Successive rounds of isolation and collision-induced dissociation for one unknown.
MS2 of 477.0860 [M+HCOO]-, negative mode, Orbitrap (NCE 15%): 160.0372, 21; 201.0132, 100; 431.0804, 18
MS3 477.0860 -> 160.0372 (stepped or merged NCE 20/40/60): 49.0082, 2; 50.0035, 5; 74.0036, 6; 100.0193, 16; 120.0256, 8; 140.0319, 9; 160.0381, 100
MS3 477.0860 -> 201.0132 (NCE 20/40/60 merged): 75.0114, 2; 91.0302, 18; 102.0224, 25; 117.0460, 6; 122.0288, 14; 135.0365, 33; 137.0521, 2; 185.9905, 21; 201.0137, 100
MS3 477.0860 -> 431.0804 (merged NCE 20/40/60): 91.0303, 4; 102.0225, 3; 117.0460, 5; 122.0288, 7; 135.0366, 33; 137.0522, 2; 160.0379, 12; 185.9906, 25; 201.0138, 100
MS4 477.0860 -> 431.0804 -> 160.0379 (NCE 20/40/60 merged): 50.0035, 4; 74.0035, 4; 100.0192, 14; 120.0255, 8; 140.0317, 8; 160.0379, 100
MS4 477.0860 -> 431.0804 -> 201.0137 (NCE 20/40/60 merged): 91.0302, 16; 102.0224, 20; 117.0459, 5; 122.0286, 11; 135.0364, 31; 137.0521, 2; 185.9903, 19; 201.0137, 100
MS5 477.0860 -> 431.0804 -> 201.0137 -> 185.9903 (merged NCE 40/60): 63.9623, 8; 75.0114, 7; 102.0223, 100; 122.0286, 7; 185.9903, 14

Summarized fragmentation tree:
C18H17F4N4O5S- -(CH2O2)-> C17H15F4N4O3S- -(C10H10FN3O3S)-> C7H5F3N-
C18H17F4N4O5S- -(CH2O2)-> C17H15F4N4O3S- -(C10H9F3N2O)-> C7H6FN2O2S- -(CH3)-> C6H3FN2O2S-
Candidate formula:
C17H16F4N4O3S
Canonical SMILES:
CN1c2ccc(F)cc2N(CCNC(=O)Nc2ccccc2C(F)(F)F)S1(=O)=O
